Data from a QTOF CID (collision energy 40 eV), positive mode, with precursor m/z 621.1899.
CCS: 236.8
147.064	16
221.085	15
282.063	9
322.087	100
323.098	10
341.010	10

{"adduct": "[2M+Na]+", "formula": "C12H12F3N5O", "precursor_ion": "C24H24F6N10NaO2+", "smiles": "CCC(C(=O)Nc1nnn[nH]1)c1cccc(C(F)(F)F)c1", "name": "N-(1H-1,2,3,4-tetrazol-5-yl)-2-[3-(trifluoromethyl)phenyl]butanamide"}
